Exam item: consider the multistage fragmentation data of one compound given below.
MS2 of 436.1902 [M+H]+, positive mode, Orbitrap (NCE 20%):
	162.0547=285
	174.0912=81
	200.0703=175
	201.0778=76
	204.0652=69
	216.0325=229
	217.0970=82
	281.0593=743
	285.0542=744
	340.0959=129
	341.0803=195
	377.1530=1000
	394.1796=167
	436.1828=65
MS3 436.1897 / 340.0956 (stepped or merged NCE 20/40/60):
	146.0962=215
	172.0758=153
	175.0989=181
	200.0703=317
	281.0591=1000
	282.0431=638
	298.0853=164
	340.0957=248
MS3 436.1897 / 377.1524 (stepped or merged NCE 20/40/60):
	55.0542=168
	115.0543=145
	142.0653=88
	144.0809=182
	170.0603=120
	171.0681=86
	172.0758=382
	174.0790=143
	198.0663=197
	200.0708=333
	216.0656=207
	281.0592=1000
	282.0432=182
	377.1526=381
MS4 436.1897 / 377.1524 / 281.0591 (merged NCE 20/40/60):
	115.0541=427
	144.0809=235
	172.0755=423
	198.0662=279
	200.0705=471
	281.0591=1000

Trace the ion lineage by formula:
C21H30N3O5S+, minus C7H12 gives C14H18N3O5S+
C21H30N3O5S+, minus C2H5NO gives C19H25N2O4S+, minus C7H12 gives C12H13N2O4S+
1. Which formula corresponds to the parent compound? C21H29N3O5S
2. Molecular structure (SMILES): CCc1noc(NC(C)=O)c1-c1ccc(OC)c(S(=O)(=O)NC2CCCCCC2)c1
3. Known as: N-{4-[3-(CYCLOHEPTYLSULFAMOYL)-4-METHOXYPHENYL]-3-ETHYL-1,2-OXAZOL-5-YL}ACETAMIDE
